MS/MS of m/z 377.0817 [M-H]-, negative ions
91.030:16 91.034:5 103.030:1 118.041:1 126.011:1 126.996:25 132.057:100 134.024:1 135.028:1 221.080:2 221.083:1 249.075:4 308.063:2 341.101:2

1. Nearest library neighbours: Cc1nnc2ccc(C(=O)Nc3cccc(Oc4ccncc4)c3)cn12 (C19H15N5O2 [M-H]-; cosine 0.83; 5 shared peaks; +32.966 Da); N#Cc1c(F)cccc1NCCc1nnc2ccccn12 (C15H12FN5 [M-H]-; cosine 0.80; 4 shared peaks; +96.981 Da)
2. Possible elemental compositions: C20H15ClN4O2 (+1.6 ppm), C15H20FO8P (+2.6 ppm), C15H13ClF2N8 (-7.9 ppm); 163 CHNOPSFCl formulas within 10 ppm
3. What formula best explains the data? C20H15ClN4O2
4. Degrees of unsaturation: 15
5. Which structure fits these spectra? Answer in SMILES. Cc1nnc2ccc(C(=O)Nc3ccccc3Oc3ccccc3Cl)cn12
6. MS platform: Bruker timsTOF Pro 2
7. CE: 40 eV
8. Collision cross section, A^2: 185.5
